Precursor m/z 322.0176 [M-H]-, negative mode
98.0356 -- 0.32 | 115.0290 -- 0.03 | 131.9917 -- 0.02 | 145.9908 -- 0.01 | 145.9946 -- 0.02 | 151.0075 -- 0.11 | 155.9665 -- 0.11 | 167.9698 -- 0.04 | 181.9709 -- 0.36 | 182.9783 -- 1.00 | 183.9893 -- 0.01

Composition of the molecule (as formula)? C12H10ClN5O2S
Looking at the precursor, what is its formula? C12H9ClN5O2S-
Groups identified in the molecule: amide; benzene ring; thiazole; aryl chloride
Write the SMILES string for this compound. Cn1cnn(CC(=O)Nc2nc3c(Cl)cccc3s2)c1=O
Compound: N-(4-chloro-1,3-benzothiazol-2-yl)-2-(4-methyl-5-oxo-4,5-dihydro-1H-1,2,4-triazol-1-yl)acetamide
MS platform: Bruker timsTOF Pro 2
Energy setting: 60 eV
CCS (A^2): 170.9
